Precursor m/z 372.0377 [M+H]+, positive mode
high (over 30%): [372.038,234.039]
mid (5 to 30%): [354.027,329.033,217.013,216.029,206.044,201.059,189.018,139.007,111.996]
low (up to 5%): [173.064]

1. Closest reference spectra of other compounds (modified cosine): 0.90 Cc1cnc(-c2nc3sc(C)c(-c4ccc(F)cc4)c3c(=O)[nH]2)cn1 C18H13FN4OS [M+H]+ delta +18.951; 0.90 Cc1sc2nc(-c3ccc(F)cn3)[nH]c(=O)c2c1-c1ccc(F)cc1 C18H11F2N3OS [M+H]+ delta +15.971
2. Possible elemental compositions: C18H11ClFN3OS (+2.4 ppm), C15H15ClNO6P (-5.7 ppm), C15H6F5N3O3 (-6.8 ppm), C16H10F4NO3P (-8.1 ppm), C10H18Cl2F3N3S2 (+8.9 ppm); 160 CHNOPSFCl formulas within 10 ppm
3. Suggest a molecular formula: C18H11ClFN3OS
4. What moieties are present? benzene ring, pyridine, thiophene, pyrimidine, aryl fluoride, aryl chloride
5. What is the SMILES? Cc1sc2nc(-c3ccc(Cl)cn3)[nH]c(=O)c2c1-c1ccc(F)cc1
6. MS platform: Bruker timsTOF Pro 2
7. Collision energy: 40 eV
8. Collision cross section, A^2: 267.7
